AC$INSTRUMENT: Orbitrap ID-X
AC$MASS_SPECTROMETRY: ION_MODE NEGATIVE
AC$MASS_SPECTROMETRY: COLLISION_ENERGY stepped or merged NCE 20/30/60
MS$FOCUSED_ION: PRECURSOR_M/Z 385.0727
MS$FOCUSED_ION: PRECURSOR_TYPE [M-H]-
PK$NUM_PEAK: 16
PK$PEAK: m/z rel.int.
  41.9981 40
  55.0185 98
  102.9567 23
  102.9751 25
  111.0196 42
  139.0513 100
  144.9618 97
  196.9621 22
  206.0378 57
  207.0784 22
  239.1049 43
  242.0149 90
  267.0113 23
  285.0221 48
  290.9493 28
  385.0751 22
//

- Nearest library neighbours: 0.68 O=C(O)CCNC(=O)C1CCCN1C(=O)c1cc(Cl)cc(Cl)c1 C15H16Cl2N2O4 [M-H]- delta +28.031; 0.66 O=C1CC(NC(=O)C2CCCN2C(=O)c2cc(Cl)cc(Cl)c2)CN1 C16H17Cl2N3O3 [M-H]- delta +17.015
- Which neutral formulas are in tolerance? C17H20Cl2N2O4 (-0.1 ppm), C21H14ClF3N2 (+0.6 ppm), C17H15F4N2O2P (-1.9 ppm), C12H23Cl2F3N2O2S (-2.5 ppm); 96 CHNOPSFCl formulas within 5 ppm
- Provide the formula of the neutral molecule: C17H20Cl2N2O4
- Major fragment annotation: 144.9618 C6H3Cl2-, 139.0513 C6H7N2O2-, 55.0185 C3H3O-
- Do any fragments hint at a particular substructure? 41.9981 = cyanate
- Suggested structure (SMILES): COC(=O)C(C)CNC(=O)C1CCCN1C(=O)c1cc(Cl)cc(Cl)c1
